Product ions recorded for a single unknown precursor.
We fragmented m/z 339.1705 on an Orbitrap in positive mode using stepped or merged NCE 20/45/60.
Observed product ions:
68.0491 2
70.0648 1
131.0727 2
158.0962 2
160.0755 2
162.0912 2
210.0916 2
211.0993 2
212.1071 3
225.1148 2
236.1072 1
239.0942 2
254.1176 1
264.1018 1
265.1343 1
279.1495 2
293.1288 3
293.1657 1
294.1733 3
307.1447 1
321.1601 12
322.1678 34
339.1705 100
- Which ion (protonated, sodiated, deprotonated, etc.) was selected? [M+H]+
- Neutral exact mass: 338.1630
- Fragment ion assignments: 322.1678 C20H22N2O2+, 321.1601 C20H21N2O2+
- Note: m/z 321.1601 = C20H21N2O2+
- Top-ranked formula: C20H22N2O3
- What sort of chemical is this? Quinolizines
- Suggested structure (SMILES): COc1ccc2c(c1)N1C(=O)CC34C=CC[N+]5([O-])CCC2C(CC3)C145
